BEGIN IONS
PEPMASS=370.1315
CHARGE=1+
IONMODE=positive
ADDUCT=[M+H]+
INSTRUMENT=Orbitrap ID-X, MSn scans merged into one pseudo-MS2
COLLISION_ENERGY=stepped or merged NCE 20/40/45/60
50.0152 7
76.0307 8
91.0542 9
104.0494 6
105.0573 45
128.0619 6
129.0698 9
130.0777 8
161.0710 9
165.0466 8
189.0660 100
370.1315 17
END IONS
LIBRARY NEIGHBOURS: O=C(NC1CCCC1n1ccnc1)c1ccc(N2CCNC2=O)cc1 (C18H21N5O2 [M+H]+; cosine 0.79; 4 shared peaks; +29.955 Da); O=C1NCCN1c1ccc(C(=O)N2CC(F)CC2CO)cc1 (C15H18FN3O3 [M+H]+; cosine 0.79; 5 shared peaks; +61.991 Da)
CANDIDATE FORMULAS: C20H20ClN3O2 (-0.5 ppm), C13H19F4N5OS (-1.1 ppm), C13H25ClF4NO2P (-1.4 ppm), C16H18F3N5S (+2.0 ppm), C10H23N7O4S2 (-2.9 ppm); 47 CHNOPSFCl formulas within 5 ppm
FORMULA: C20H20ClN3O2
FRAGMENTS: 189.0660 C10H9N2O2+, 165.0466 C10H10Cl+, 161.0710 C9H9N2O+, 130.0777 C10H10+, 129.0698 C10H9+, 105.0573 C7H7N+, 91.0542 C7H7+, 76.0307 C6H4+
DIAGNOSTIC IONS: 91.0542 = benzyl/tropylium
SMILES: O=C1NCCN1c1ccc(C(=O)N2CCCC2c2cccc(Cl)c2)cc1
